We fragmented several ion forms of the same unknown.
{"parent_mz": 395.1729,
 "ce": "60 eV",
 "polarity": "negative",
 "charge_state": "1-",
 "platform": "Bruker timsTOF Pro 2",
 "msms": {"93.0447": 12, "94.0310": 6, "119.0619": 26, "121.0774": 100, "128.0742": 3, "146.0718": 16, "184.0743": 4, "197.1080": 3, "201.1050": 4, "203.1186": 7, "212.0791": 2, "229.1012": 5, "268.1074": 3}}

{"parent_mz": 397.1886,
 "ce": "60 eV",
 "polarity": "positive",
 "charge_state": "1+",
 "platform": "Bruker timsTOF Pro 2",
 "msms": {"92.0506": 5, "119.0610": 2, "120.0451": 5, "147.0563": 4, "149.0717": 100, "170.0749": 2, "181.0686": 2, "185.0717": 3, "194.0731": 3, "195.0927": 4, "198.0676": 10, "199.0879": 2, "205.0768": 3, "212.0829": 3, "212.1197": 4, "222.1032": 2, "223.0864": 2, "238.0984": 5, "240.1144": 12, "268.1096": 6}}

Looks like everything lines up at 396.1802 from 395.1729 as [M-H]-, 396.1813 from 397.1886 as [M+H]+ neutral.
Question: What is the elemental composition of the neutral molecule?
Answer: C21H24N4O4
Question: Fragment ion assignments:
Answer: from the [M-H]- precursor, 146.0718 C8H8N3-, 121.0774 C7H9N2-, 119.0619 C7H7N2-, 94.0310 C5H4NO-, 93.0447 C5H5N2-
Question: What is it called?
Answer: 1-[3-(4,5,6,7-tetrahydro-1H-indazole-3-amido)benzoyl]piperidine-2-carboxylic acid
Question: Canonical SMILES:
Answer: O=C(Nc1cccc(C(=O)N2CCCCC2C(=O)O)c1)c1n[nH]c2c1CCCC2
